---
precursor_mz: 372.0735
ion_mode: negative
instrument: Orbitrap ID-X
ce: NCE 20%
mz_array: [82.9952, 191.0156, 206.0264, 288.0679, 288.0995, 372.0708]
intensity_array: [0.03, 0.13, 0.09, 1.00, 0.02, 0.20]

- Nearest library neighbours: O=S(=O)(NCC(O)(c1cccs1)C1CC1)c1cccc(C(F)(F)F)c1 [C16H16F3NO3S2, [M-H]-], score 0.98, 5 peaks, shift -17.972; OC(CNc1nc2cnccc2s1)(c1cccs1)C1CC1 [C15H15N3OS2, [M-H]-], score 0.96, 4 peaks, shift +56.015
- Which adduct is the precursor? [M-H]-
- Monoisotopic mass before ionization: 373.0806
- Which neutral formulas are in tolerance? C19H19NO3S2 (+0.4 ppm), C11H21ClFN5O2S2 (-0.4 ppm), C11H13ClFN9O3 (-1.6 ppm), C14H26Cl2NO2PS (+2.4 ppm), C15H18F2N3O2PS (-4.7 ppm); 65 CHNOPSFCl formulas within 5 ppm
- Predicted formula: C19H19NO3S2
- Which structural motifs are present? alcohol, sulfonamide, benzene ring, thiophene
- 2D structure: O=S(=O)(NCC(O)(c1cccs1)C1CC1)c1cccc2ccccc12
